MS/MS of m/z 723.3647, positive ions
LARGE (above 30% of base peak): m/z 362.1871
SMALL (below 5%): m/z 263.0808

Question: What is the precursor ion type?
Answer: [2M+H]+
Question: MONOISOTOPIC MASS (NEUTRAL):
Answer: 361.1790
Question: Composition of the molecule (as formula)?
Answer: C22H23N3O2
Question: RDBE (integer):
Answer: 13
Question: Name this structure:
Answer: 3-[4-(2,2-dimethylpyrrolidine-1-carbonyl)phenyl]-2-methyl-3,4-dihydroquinazolin-4-one
Question: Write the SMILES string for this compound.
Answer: Cc1nc2ccccc2c(=O)n1-c1ccc(C(=O)N2CCCC2(C)C)cc1
Question: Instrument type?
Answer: Bruker timsTOF Pro 2
Question: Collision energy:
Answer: 60 eV
Question: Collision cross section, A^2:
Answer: 284.2
